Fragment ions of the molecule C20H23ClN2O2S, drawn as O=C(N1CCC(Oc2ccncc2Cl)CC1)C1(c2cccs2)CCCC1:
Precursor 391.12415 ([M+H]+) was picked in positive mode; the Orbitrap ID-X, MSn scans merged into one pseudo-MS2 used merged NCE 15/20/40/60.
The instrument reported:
44.97937;7 | 53.03856;9 [C4H5+] | 65.03852;4 [C5H5+] | 67.05406;14 [C5H7+] | 91.05411;21 | 97.01049;75 [C5H5S+] | 122.01832;9 [C7H6S+] | 128.06191;4 | 129.06969;10 | 130.00518;37 [C5H5ClNO+] | 135.02615;20 [C8H7S+] | 151.05737;88 [C9H11S+] | 163.05743;70 [C10H11S+] | 192.08404;6 [C11H14NS+] | 220.07906;25 [C12H14NOS+] | 262.12588;100 [C15H20NOS+]
